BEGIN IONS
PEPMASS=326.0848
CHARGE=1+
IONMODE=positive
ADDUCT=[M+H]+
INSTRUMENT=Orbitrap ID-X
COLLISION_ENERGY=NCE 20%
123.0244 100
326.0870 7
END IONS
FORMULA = C16H9F2N5O
SMILES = c1(-c2nc(-c3cn(-c4ccc(F)cc4)nn3)no2)ccc(F)cc1
